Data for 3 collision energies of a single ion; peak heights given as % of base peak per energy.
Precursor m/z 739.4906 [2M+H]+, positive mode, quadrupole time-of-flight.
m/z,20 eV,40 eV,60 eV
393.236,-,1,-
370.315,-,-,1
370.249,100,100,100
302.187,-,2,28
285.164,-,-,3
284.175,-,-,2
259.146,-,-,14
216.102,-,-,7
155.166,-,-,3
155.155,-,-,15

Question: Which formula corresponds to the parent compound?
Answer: C22H31N3O2
Question: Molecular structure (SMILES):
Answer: Cc1cc(C)cc(N2CCC(C(=O)N3CCN(C4CCCC4)CC3)C2=O)c1
Question: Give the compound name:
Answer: 3-(4-cyclopentylpiperazine-1-carbonyl)-1-(3,5-dimethylphenyl)pyrrolidin-2-one
